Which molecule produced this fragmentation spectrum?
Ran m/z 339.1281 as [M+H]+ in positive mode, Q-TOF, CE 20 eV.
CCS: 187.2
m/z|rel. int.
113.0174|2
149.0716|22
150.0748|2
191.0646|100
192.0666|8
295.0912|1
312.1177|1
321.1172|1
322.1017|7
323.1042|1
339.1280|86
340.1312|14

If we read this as [M+H]+, the neutral should be 339.1281 - 1.0073 = 338.1208 Da.
10 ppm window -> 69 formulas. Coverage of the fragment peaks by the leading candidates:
C15H19FN4O2S -1.3 ppm, 90%
C18H18N4OS +2.0 ppm, 89%
C10H14N10O4 +2.6 ppm, 89%
C15H16F2N4O3 +5.3 ppm, 90%
In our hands C18H18N4OS and C15H16F2N4O3 covered the product ions equally; we went with C18H18N4OS (+2.0 ppm, RDBE 12).
Fragment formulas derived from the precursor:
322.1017 C18H16N3OS+, loss of ammonia (H3N)
191.0646 C10H11N2S+, loss of C8H8N2O
149.0716 C8H9N2O+, loss of C10H10N2S
Product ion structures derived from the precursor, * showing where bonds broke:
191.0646 *Nc1nc(Cc2ccccc2)cs1
149.0716 *C(=O)c1cncnc1C(C)C
Assigned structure CC(C)c1ncncc1C(=O)Nc1nc(Cc2ccccc2)cs1; molecular formula C18H18N4OS.
